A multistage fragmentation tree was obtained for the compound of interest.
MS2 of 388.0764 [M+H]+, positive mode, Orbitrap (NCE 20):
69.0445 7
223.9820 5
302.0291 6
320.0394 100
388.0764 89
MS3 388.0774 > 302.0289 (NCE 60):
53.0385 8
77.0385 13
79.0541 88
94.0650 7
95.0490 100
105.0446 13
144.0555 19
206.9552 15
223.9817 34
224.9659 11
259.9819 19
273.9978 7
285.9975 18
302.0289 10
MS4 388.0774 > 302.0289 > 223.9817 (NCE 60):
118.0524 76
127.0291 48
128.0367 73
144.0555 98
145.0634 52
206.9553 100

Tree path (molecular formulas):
C17H19BrN5O+ -(C3H6N2O)-> C14H13BrN3+ -(C6H6)-> C8H7BrN3+
Question: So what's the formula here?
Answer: C17H18BrN5O
Question: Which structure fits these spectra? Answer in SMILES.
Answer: OC1CC(Cn2ccnc2)CC1Nc1nccc2c(Br)cncc12
